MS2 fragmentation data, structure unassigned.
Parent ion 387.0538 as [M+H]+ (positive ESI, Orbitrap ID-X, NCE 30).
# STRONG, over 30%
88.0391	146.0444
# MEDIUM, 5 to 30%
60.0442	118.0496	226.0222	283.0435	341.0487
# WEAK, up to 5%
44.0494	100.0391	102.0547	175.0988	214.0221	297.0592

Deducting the [M+H]+ adduct from the precursor gives 387.0538 - 1.0073 = 386.0465 Da.
Elemental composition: C15H19BrN2O5, -3.1 ppm, RDBE 7.
Peak-by-peak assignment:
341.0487 C14H18BrN2O3+, loss of formic acid (or H2O + CO) (CH2O2)
297.0592 C13H18BrN2O+, loss of C2H2O4
283.0435 C12H16BrN2O+, loss of C3H4O4
226.0222 C10H13BrN+, loss of C5H7NO5
214.0221 C9H13BrN+, loss of C6H7NO5
146.0444 C5H8NO4+, loss of C10H12BrNO
118.0496 C4H8NO3+, loss of C11H12BrNO2
88.0391 C3H6NO2+, loss of C12H14BrNO3
60.0442 C2H6NO+, loss of C13H14BrNO4
Bond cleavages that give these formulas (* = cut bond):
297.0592 *CN(C*)CC(=O)Nc1c(C)cc(C)c(Br)c1C
214.0221 *Nc1c(C)cc(C)c(Br)c1C
146.0444 *CN(CC(=O)O)CC(=O)O
60.0442 *CC(=O)N*
Name: Mebrofenin; Formula: C15H19BrN2O5; SMILES: OC(=O)CN(CC(=O)O)CC(=O)Nc1c(C)cc(C)c(Br)c1C
Assign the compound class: Organic acids and derivatives > Carboxylic acids and derivatives > Amino acids, peptides, and analogues
